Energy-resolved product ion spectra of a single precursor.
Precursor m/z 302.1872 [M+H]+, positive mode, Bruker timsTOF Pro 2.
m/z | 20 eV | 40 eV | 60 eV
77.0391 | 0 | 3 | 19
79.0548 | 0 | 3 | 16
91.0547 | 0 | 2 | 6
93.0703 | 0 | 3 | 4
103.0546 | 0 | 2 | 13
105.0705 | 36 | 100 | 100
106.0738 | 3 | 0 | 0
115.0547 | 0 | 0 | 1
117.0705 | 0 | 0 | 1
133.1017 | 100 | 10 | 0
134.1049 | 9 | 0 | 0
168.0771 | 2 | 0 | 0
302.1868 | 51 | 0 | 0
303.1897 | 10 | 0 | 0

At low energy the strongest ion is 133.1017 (C10H13+), but at high energy 105.0705 (C8H9+) outgrows it.
fragments: 133.1017 C10H13+, 105.0705 C8H9+, 103.0546 C8H7+, 79.0548 C6H7+, 77.0391 C6H5+
formula: C17H23N3O2
smiles: CC(C)c1ccccc1CN1CCC(c2n[nH]c(=O)o2)CC1
